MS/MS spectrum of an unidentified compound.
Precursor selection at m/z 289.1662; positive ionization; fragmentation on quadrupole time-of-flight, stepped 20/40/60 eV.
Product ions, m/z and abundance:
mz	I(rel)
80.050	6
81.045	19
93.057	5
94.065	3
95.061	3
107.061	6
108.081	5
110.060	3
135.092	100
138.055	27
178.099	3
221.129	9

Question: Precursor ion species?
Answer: [M+H]+
Question: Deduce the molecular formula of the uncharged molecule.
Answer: C15H20N4O2
Question: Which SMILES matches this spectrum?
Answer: CC(C)c1cc(C(=O)N2CCCCC2c2cn[nH]c2)no1
